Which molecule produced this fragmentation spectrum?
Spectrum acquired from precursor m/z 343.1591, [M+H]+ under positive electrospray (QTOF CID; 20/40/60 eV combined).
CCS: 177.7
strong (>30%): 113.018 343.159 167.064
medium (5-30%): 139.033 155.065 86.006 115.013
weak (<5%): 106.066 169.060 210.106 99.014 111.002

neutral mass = 342.1514
precursor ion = C18H23N4OS+
fragments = 167.064 C8H11N2S+; 139.033 C6H7N2S+; 113.018 C4H5N2S+
formula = C18H22N4OS
rdbe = 10
groups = lactam; secondary amine; aniline nitrogen; benzene ring; piperidine; thiazole
smiles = O=C1C(NC2CCN(c3nccs3)CC2)CCN1c1ccccc1
